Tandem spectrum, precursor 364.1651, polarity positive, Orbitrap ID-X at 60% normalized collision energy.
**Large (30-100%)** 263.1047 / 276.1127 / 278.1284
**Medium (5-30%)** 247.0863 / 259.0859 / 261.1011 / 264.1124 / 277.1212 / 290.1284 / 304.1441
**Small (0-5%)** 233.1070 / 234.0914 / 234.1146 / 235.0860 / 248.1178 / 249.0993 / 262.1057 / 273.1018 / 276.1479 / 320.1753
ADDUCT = [M+H]+
NEUTRAL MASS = 363.1583
PRECURSOR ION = C21H22N3O3+
FRAGMENTS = 290.1284 C18H16N3O+, 278.1284 C17H16N3O+, 276.1127 C17H14N3O+
NEUTRAL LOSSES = C3H6O2 (C3H6O2 (methyl acetate or propionic acid)) to 290.1284, C4H8O2 (C4H8O2) to 276.1127
FORMULA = C21H21N3O3
RDBE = 13
CLASS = Quinolines and derivatives / Quinoline carboxylic acids
GROUPS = carboxylic acid; aniline nitrogen; benzene ring; pyridine
SMILES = CNc1ncc(-c2ccc3c(=O)c(C(=O)O)cn(C4CC4)c3c2C)cc1C
NAME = Ozenoxacin
